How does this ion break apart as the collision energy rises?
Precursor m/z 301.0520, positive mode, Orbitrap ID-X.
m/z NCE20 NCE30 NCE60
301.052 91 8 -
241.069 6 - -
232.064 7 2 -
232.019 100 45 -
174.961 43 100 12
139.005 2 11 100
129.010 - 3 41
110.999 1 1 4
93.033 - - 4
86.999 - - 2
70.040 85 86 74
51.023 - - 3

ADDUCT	[M+H]+
FRAGMENTS	232.019 C9H11ClNO2S+, 174.961 C6H4ClO2S+, 70.040 C2H4N3+
FORMULA	C11H13ClN4O2S
SMILES	CC(CNS(=O)(=O)c1ccc(Cl)cc1)n1cncn1
NAME	4-Chloro-N-(2-[1,2,4]triazol-1-yl-propyl)-benzenesulfonamide
